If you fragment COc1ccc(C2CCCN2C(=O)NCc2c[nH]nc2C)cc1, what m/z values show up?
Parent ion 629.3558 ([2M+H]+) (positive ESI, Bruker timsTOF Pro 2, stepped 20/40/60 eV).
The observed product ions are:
S (above 30% of base peak): m/z 315.1821 233.1294
M (5-30%): m/z 70.0651 125.0713 204.1025 161.0968 83.0598 98.0599
W (below 5%): m/z 207.1242 95.0588 135.0430
CCS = 238.6
